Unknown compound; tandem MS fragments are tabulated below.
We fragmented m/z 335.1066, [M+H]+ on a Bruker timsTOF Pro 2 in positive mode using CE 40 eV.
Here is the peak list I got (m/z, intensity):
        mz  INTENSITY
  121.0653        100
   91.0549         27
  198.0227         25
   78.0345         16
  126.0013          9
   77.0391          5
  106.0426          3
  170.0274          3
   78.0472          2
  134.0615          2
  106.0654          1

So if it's [M+H]+, the molecule itself is 335.1066 - 1.0073 = 334.0993 Da.
Accurate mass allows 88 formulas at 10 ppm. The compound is C16H18N2O4S (+1.8 ppm, 9 rings plus double bonds).
Product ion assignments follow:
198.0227 C8H8NO3S+, loss of C8H11NO
126.0013 C5H4NOS+, loss of C11H15NO3
121.0653 C8H9O+, loss of C8H10N2O3S
91.0549 C7H7+, loss of C9H12N2O4S; benzyl/tropylium
78.0345 C5H4N+, loss of C11H15NO4S
Observed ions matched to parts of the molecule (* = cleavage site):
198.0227 *C(=O)C(C)S(=O)(=O)c1ccccn1
121.0653 *Cc1cccc(OC)c1
91.0549 *Cc1cccc(*)c1
78.0345 *c1ccccn1
Confirmed: COc1cccc(CNC(=O)C(C)S(=O)(=O)c2ccccn2)c1 (C16H18N2O4S).
Alternative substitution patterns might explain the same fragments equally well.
